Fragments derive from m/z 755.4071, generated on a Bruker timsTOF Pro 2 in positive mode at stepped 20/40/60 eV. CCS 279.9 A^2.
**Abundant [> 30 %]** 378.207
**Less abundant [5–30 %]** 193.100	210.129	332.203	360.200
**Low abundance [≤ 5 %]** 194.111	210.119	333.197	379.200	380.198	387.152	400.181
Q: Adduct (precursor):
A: [2M+H]+
Q: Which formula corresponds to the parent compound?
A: C24H27NO3
Q: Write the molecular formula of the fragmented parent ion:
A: C48H55N2O6+
Q: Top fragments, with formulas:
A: 378.207 C24H28NO3+, 332.203 C23H26NO+, 210.129 C15H16N+
Q: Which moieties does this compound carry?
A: carboxylic acid, amide, benzene ring
Q: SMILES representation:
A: O=C(O)C1CCC(CC(=O)N2Cc3ccccc3CC2c2ccccc2)CC1
